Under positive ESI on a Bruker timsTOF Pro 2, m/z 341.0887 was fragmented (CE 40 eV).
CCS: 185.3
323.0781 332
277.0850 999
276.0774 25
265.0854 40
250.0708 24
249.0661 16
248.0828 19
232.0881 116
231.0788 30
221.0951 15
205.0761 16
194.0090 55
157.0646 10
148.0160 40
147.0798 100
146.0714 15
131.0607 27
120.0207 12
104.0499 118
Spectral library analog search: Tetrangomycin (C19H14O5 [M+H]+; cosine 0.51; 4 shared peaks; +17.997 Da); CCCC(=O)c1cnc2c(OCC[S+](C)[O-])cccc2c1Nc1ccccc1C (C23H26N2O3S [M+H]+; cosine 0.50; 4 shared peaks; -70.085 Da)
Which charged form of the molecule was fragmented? [M+H]+
Determine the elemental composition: C16H12N4O5
Structure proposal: Cc1ccc(NC(=O)c2cc(C(=O)O)cc([N+](=O)[O-])c2)c2[nH]ncc12
